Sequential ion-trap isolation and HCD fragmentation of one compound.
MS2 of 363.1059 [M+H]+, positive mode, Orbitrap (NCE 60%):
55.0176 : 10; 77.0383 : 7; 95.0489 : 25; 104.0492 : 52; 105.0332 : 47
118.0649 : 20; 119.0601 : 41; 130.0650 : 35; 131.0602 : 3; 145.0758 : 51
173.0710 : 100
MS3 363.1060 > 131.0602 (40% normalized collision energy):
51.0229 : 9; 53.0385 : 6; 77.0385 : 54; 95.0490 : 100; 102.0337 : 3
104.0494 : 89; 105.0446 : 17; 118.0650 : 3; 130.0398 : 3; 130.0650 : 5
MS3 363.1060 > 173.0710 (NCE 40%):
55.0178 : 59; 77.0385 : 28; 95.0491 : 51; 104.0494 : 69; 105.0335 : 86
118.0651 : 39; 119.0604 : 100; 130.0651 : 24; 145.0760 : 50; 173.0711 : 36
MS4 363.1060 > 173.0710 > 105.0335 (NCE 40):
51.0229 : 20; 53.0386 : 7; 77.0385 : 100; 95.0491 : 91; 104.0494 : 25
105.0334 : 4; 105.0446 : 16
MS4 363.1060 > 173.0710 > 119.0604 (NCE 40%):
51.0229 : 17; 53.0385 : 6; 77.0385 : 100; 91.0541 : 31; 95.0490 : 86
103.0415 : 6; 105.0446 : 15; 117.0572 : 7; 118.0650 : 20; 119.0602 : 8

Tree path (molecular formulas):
C17H14F3N4O2+ -(C9H7F3N2O2)-> C8H7N2+
C17H14F3N4O2+ -(C7H5F3N2O)-> C10H9N2O+ -(C3H2O)-> C7H7N2+
FORMULA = C17H13F3N4O2
SMILES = O=C(NCCc1nnc(-c2ccccc2)o1)c1ccnc(C(F)(F)F)c1
